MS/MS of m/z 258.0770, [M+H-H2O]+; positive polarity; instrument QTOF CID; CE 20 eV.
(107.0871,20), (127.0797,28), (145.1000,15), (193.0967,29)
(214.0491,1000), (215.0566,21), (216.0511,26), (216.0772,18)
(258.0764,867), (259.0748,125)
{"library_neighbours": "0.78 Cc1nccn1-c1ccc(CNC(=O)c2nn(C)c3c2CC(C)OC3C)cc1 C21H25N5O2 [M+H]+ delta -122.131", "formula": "C14H13NO5", "groups": "ester, imide, alcohol, benzene ring", "smiles": "C=CCN1C(=O)c2ccc(C(=O)OCCO)cc2C1=O"}
